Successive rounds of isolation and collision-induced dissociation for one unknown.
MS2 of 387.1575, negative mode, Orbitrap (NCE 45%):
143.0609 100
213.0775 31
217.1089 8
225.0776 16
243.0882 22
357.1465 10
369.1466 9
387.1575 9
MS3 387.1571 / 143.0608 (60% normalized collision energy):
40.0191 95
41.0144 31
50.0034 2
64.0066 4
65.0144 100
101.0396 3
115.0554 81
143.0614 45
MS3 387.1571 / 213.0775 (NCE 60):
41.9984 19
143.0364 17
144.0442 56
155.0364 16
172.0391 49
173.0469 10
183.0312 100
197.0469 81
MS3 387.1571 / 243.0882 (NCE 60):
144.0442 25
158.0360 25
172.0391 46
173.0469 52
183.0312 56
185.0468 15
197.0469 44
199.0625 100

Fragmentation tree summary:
C21H19N6O2-, minus C12H12N4O2 gives C9H7N2-
C21H19N6O2-, minus C10H10N2O gives C11H9N4O-
C21H19N6O2-, minus C9H8N2 gives C12H11N4O2-
1. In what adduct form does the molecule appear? [M-H]-
2. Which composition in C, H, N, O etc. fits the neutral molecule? C21H20N6O2
3. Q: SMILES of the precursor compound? O=C(Nc1ccc2nc(N3CCOCC3)[nH]c2c1)c1cn[nH]c1-c1ccccc1
